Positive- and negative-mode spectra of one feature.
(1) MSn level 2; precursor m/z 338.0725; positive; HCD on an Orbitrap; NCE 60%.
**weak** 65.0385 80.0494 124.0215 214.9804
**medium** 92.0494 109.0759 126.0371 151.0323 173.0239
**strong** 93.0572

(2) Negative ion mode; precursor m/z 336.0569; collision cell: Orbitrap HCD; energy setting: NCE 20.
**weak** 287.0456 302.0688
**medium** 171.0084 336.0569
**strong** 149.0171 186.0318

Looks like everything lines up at 337.0652 from 338.0725 as [M+H]+, 337.0642 from 336.0569 as [M-H]- neutral.
State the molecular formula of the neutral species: C15H16ClN3O2S. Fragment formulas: from the [M-H]- precursor, 186.0318 C8H9ClNO2-. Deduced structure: COc1cc(NC(=S)NCc2cccnc2)c(OC)cc1Cl.
